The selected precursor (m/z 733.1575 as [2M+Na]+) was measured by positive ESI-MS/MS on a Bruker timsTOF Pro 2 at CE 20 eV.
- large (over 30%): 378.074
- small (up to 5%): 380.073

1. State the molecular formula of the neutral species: C14H17N3O6S
